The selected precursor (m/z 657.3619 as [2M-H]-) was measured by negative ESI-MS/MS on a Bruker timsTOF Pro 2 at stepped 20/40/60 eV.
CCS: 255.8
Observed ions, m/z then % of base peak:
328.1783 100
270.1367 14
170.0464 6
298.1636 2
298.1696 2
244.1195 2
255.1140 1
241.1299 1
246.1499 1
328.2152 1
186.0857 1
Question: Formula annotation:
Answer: C17H23N5O2
Question: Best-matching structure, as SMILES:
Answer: OCC1CC(Nc2nc3cccnc3nc2NC2CC(CO)C2)C1
